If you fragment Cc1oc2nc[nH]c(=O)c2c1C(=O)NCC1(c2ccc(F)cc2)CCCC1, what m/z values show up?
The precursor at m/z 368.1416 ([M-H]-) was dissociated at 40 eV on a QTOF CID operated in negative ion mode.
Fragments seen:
79.018|2;135.033|5;147.020|11;148.028|18;149.035|17;161.036|4;175.014|26;176.022|12;176.046|12;205.049|100;368.140|63
